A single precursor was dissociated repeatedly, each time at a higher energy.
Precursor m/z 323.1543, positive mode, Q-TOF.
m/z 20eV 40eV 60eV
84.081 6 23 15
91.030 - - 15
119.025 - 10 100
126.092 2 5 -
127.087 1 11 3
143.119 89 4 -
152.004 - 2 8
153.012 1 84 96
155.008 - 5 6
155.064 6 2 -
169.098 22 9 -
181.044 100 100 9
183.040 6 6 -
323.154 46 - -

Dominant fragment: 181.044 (C8H9N2OS+) at low energy, 119.025 (C6H3N2O+) at high energy.
adduct: [M+H]+
formula: C15H22N4O2S
smiles: CCSc1ccc(NC(=O)N2CCCC(NC(C)=O)C2)cn1
